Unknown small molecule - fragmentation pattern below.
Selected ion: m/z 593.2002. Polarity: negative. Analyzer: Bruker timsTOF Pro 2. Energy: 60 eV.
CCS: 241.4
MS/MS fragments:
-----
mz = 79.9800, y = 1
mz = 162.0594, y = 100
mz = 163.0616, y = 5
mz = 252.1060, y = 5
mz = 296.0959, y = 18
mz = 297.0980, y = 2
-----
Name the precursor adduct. [2M-H]-
Monoisotopic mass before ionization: 297.1035
Formula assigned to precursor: C28H37N2O8S2-
Top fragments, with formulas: 296.0959 C14H18NO4S-; 252.1060 C13H18NO2S-; 162.0594 C6H12NO2S-
What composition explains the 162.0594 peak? C6H12NO2S-
Give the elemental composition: C14H19NO4S
Ring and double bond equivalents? 6
Annotated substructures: carboxylic acid, sulfonamide, benzene ring
Tentative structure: O=C(O)c1cccc(CNS(=O)(=O)C2(C(C)C)CC2)c1
